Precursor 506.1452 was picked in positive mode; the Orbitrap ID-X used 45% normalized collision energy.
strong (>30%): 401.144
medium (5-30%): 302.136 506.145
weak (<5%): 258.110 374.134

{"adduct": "[M+H]+", "precursor_ion": "C26H22F2N5O2S+", "formula": "C26H21F2N5O2S", "smiles": "Cn1cc(-c2ccc3c(c2)ncn3-c2cc(NS(=O)(=O)C3CC3)cc(-c3ccc(F)cc3F)c2)cn1"}
